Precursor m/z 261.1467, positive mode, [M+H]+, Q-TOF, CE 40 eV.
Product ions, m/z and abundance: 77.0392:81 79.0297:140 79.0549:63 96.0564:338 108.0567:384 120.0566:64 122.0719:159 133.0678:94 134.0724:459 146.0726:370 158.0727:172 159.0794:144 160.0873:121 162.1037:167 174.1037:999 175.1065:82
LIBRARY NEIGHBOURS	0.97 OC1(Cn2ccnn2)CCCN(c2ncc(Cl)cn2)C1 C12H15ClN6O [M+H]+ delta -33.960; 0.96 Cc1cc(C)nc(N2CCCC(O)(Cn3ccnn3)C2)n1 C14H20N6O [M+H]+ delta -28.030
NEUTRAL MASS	260.1386
CANDIDATE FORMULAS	C10H21N4O2P (-3.0 ppm), C12H16N6O (+3.3 ppm), C12H24N2S2 (+5.1 ppm); 14 CHNOPSFCl formulas within 10 ppm
FORMULA	C12H16N6O
FRAGMENTS	174.1037 C10H12N3+, 134.0724 C7H8N3+, 108.0567 C5H6N3+
SMILES	OC1(Cn2ccnn2)CCCN(c2ncccn2)C1
